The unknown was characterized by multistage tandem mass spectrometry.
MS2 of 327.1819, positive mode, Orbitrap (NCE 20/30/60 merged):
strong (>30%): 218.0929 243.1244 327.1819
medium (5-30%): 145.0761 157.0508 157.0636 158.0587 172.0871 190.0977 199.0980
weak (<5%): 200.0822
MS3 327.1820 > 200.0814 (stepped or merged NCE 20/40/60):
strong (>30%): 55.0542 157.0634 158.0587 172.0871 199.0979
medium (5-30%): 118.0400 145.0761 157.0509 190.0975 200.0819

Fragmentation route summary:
C18H23N4O2+ -(C7H13NO)-> C11H10N3O+
- Adduct: [M+H]+
- From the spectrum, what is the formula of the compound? C18H22N4O2
- Can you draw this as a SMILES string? n1ccc(C(=O)N2CCOCC23CCC3)c2[nH]c(CC3CC3)nc12
